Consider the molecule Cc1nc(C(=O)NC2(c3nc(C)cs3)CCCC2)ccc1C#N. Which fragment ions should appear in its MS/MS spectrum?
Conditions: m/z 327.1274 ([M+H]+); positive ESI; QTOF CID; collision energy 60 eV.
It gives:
- dominant (>30%): 100.0219 [C4H6NS+] 166.0688 [C9H12NS+] 112.0218 [C5H6NS+]
- intermediate (5-30%): 138.0375 [C7H8NS+] 137.0297 [C7H7NS+] 164.0533 [C9H10NS+] 73.0107 150.0377 [C8H8NS+] 67.0543 [C5H7+] 151.0451 [C8H9NS+] 117.0451 [C7H5N2+] 132.0809
- minor (<5%): 72.0029 94.0653 [C6H8N+] 65.0388 [C5H5+]
